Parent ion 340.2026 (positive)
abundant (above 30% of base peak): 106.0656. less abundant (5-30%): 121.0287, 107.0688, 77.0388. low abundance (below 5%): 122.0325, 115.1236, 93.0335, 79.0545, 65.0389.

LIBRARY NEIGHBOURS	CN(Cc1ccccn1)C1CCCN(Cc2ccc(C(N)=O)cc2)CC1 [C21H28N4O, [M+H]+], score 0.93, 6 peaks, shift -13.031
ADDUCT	[M+H]+
FORMULA	C20H25N3O2
DIAGNOSTIC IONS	77.0388 = phenyl
NAME	N-{4-[(4-ethylpiperazin-1-yl)methyl]phenyl}-2-hydroxybenzamide
SMILES	CCN1CCN(Cc2ccc(NC(=O)c3ccccc3O)cc2)CC1
INSTRUMENT	Bruker timsTOF Pro 2
COLLISION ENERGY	60 eV
CCS	194.4
